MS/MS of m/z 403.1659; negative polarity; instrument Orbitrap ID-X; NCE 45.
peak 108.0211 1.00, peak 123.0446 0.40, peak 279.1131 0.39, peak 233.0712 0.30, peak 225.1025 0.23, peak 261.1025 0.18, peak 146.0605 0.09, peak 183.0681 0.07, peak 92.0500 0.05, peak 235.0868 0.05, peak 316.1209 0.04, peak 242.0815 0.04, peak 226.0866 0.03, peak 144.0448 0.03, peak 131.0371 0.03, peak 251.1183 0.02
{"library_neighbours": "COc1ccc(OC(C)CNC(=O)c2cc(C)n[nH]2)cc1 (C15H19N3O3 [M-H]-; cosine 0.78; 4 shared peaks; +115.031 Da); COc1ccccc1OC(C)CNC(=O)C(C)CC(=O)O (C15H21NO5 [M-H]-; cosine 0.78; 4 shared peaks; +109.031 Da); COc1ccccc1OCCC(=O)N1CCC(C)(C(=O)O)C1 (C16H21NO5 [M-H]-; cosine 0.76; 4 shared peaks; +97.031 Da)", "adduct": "[M-H]-", "candidate_formulas": "C16H28N4O6S (+0.5 ppm), C24H24N2O4 (-1.1 ppm), C18H29ClF4O3 (-2.4 ppm); 64 CHNOPSFCl formulas within 5 ppm", "formula": "C24H24N2O4", "fragments": "279.1131 C17H15N2O2-, 123.0446 C7H7O2-, 108.0211 C6H4O2-", "smiles": "O(c1ccc(OC)cc1)C(C)C(=O)Nc1ccccc1C(=O)NCc1ccccc1", "name": "N-benzyl-2-{[2-(4-methoxyphenoxy)propanoyl]amino}benzamide"}
